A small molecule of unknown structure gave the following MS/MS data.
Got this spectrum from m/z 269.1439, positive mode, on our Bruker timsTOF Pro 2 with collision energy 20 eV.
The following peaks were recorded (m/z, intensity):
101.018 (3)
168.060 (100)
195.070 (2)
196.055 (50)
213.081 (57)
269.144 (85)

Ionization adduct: [M+H]+. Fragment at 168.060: C7H10N3S+. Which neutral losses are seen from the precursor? C4H8 (butene) to 213.081. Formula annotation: C12H20N4OS. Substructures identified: amide. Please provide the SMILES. C1(c2nsc(NC(C)C(=O)NC(C)(C)C)n2)CC1.
